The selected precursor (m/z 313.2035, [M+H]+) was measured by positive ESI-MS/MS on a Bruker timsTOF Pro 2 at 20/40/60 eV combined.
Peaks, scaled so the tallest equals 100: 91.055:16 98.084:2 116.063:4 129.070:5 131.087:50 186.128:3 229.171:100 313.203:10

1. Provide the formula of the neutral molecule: C18H24N4O
2. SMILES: Cc1noc(C2CN(CC3CCc4ccccc43)CCN2C)n1
